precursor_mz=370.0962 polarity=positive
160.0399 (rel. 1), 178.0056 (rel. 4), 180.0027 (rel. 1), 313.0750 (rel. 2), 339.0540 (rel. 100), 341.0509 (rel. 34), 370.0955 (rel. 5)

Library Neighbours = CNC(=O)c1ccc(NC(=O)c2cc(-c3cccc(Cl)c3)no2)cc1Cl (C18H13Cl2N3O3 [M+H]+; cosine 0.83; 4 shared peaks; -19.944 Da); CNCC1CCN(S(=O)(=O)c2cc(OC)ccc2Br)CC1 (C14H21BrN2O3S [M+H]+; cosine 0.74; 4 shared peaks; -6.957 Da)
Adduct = [M+H]+
Candidate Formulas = C19H16ClN3O3 (+2.5 ppm), C14H21F2NO4S2 (+2.5 ppm), C12H18F3N5OS2 (-4.2 ppm); 130 CHNOPSFCl formulas within 10 ppm
Formula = C19H16ClN3O3
Fragments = 339.0540 C18H12ClN2O3+; 178.0056 C9H5ClNO+
Groups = amide; benzene ring; aryl chloride
Smiles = CNC(=O)c1cccc(NC(=O)c2cc(-c3cccc(Cl)c3)no2)c1C
Instrument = Bruker timsTOF Pro 2
Collision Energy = 20 eV
Ccs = 201.1
